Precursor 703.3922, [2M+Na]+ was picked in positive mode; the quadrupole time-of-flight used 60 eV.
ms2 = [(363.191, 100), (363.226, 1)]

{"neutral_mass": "340.2012", "formula": "C18H24N6O", "precursor_ion": "C36H48N12NaO2+"}
